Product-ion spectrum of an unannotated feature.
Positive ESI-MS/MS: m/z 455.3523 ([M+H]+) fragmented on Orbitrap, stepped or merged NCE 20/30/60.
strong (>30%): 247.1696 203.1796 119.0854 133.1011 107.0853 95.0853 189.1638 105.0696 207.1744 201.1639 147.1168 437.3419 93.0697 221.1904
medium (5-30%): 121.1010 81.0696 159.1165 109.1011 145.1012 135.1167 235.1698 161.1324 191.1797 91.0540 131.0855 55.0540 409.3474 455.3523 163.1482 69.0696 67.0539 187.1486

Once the [M+H]+ adduct is accounted for, M = 455.3523 - 1.0073 = 454.3450 Da.
Of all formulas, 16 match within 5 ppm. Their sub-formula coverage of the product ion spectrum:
C30H46O3 +0.7 ppm, 100%
C23H46N6OS -0.8 ppm, 99%
C24H47N4O2P +3.0 ppm, 100%
C23H43FN6O2 +4.1 ppm, 99%
Candidate C30H46O3 preferred (+0.7 ppm, RDBE 8); candidates such as C24H47N4O2P achieve the same coverage only with more heteroatom kinds.
Explained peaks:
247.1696 C16H23O2+, loss of C14H24O
203.1796 C15H23+, loss of C15H24O3
133.1011 C10H13+, loss of C20H34O3
119.0854 C9H11+, loss of C21H36O3
107.0853 C8H11+, loss of C22H36O3
Natural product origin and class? Terpenoids; Triterpenoids
Reported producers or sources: Eucalyptus tereticornis, Eucalyptus camaldulensis
The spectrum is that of 3-Hydroxy-11-ursen-28,13-olide, C30H46O3, SMILES CC1CCC23CCC4(C)C5(C)CCC6C(C)(C)C(O)CCC6(C)C5C=CC4(OC2=O)C3C1C.
